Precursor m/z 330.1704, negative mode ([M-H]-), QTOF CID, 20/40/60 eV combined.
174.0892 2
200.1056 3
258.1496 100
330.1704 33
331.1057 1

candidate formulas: C17H27F2NOS (-1.4 ppm), C19H25NO4 (-2.1 ppm), C10H27FN5O4P (-2.4 ppm), C12H22FN7O3 (+2.6 ppm), C10H24F3N7S (+3.3 ppm); 28 CHNOPSFCl formulas within 10 ppm
formula: C19H25NO4
fragments: 258.1496 C16H20NO2-
smiles: Cc1ccccc1C1CC1C(=O)N(CCC(=O)O)C1CCOCC1
